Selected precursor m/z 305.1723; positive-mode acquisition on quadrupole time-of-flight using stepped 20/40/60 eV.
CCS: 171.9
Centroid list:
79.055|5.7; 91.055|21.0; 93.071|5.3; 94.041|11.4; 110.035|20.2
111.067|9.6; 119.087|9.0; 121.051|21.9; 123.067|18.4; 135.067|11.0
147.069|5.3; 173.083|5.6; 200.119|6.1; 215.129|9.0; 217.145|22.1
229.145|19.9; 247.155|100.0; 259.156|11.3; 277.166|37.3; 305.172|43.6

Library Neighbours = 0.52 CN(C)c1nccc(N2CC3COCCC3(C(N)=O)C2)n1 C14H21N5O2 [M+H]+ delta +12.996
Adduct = [M+H]+
Formula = C14H20N6O2
Smiles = OCC12CCCCC1(CO)CN(c1nccn3nnnc13)C2
